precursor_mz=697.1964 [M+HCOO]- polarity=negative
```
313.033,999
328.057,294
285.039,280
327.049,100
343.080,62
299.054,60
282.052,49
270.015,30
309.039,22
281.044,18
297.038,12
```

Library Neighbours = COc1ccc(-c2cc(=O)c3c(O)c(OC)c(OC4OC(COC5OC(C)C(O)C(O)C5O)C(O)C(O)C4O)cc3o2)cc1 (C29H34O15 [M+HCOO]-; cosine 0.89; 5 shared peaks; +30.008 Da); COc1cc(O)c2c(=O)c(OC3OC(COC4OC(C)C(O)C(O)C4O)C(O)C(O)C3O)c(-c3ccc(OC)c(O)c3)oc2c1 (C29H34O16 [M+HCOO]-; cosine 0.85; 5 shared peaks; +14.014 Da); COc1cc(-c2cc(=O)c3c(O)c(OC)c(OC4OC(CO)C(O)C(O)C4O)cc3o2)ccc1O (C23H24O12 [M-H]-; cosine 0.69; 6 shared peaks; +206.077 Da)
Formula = C30H36O16
Class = Flavonoid glycosides
Smiles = COc1cc(-c2cc(=O)c3c(O)cc(OC4OC(COC5OC(C)C(O)C(O)C5O)C(O)C(O)C4O)cc3o2)cc(OC)c1OC
Instrument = Orbitrap ID-X
Collision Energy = NCE 60%
